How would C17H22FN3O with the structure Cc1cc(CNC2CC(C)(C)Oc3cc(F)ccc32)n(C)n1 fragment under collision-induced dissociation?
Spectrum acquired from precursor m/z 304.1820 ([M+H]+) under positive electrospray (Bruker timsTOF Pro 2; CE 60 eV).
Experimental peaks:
- Abundant (30-100%): 97.0769 [C5H9N2+], 109.0453 [C7H6F+], 109.0775, 125.0405 [C7H6FO+]
- Less abundant (5-30%): 77.0395, 91.0546 [C7H7+], 97.0454 [C6H6F+], 103.0545 [C8H7+], 123.0606 [C8H8F+], 124.0864 [C6H10N3+], 131.0864, 137.0403 [C8H6FO+], 139.0567 [C8H8FO+], 146.0531 [C10H7F+], 149.0396 [C9H6FO+], 151.0555 [C9H8FO+], 163.0561 [C10H8FO+], 164.0643, 179.0874 [C11H12FO+]
- Low abundance (0-5%): 92.0592
